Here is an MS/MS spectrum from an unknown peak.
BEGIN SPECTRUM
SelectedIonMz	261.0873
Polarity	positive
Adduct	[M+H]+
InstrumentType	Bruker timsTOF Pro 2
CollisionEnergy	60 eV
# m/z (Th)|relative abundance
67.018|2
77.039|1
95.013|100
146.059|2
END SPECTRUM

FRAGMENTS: 95.013 C5H3O2+
FORMULA: C13H12N2O4
GROUPS: amide, benzene ring, furan
SMILES: NC(=O)COc1ccc(NC(=O)c2ccoc2)cc1
